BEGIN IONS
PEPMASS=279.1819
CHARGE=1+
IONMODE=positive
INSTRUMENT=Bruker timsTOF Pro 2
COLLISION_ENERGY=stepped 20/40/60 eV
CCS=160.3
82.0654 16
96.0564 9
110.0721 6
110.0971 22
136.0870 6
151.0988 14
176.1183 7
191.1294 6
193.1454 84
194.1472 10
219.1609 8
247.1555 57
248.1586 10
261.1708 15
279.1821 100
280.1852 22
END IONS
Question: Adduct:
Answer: [M+H]+
Question: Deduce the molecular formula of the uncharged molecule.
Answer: C14H22N4O2
Question: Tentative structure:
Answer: C1CC(c2nncn2C2CC2)CCN1C(=O)C(C)OC
